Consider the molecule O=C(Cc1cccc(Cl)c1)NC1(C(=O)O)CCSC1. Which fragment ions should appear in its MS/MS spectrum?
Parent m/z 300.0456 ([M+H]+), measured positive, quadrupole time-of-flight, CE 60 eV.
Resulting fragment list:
strong (>30%): 85.011 [C4H5S+] 125.016 [C7H6Cl+]
medium (5-30%): 87.027 [C4H7S+] 89.040 [C7H5+] 99.000 102.038 [C4H8NS+]
